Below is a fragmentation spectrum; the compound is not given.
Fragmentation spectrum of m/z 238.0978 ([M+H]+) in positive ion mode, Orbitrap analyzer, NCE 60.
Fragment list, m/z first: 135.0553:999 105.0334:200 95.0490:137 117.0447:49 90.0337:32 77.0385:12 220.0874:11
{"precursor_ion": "C14H12N3O+", "formula": "C14H11N3O", "smiles": "c12cc[nH]c1cnc(NC(=O)c1ccccc1)c2", "name": "OAC1"}
